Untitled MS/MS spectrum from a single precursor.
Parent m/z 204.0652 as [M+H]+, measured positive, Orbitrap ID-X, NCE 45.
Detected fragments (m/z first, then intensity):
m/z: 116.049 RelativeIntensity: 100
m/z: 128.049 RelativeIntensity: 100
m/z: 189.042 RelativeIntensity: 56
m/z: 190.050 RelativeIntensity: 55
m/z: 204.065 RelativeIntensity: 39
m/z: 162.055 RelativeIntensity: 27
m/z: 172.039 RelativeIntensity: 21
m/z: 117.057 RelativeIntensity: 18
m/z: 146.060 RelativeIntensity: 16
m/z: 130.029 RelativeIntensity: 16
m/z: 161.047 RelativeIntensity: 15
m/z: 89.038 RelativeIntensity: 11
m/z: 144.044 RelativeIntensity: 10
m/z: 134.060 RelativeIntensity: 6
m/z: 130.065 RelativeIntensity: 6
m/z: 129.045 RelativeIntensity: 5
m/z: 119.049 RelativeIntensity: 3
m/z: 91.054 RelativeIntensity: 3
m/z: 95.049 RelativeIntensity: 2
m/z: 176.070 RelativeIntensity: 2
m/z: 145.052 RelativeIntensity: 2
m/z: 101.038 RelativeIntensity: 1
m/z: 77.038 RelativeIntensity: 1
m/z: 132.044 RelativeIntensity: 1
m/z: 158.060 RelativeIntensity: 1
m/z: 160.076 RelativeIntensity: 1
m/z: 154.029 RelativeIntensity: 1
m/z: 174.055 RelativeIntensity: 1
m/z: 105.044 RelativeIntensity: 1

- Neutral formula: C11H9NO3
- Structure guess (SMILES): COc1cc(C(=O)O)c2ccccc2n1
- Give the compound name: 2-methoxyquinoline-4-carboxylic acid
